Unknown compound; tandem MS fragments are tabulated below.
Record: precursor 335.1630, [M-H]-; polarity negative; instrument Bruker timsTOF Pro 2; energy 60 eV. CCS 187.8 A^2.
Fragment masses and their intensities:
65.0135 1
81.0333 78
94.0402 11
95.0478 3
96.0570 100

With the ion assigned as [M-H]-, the free molecule has mass 335.1630 + 1.0073 = 336.1703.
Within 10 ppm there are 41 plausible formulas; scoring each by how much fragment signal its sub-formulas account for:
C10H22ClFN10 +0.4 ppm, 100%
C18H20N6O +1.2 ppm, 100%
C15H21FN6O2 -2.2 ppm, 100%
C13H20F4N6 +5.1 ppm, 100%
C17H24N2O5 +5.2 ppm, 100%
The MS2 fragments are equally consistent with C15H21FN6O2 and with C18H20N6O; C15H21FN6O2 is the formula (-2.2 ppm, RDBE 8).
Product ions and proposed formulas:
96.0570 C4H6N3-, loss of C11H14FN3O2
94.0402 C4H4N3-, loss of C11H16FN3O2
81.0333 C5H5O-, loss of C10H15FN6O
Each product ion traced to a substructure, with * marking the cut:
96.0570 *Nc1ccnn1C
94.0402 *Nc1ccnn1C
This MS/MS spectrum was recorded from o1nc(C)cc1CN1CC(F)CC1CNC(=O)Nc1ccnn1C, which has the formula C15H21FN6O2.
